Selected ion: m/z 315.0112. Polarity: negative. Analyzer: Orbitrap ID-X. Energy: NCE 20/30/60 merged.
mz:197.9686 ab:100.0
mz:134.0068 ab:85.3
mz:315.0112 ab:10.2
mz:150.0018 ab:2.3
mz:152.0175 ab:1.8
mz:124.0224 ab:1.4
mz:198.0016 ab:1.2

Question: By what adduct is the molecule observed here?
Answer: [M-H]-
Question: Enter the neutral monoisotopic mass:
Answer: 316.0188
Question: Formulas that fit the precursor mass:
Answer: C11H12N2O5S2 (-0.9 ppm), C11H4N6O6 (-2.4 ppm), C8H10F2N2O7S (+2.5 ppm); 44 CHNOPSFCl formulas within 5 ppm
Question: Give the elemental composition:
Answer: C11H12N2O5S2
Question: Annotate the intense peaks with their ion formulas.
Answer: 197.9686 C7H4NO2S2-, 134.0068 C7H4NS-
Question: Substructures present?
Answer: carboxylic acid; alcohol; sulfonamide; benzene ring; thiazole
Question: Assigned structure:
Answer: O=C(O)C(NS(=O)(=O)c1ccc2ncsc2c1)C(C)O
